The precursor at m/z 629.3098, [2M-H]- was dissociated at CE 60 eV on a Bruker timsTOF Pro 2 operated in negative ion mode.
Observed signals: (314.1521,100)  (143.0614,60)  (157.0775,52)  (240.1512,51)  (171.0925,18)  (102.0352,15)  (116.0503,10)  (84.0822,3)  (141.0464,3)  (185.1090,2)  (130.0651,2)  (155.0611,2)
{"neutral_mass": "315.1583", "formula": "C17H21N3O3", "smiles": "N#Cc1cccc(CN2CCN(C3(C(=O)O)CCOC3)CC2)c1"}
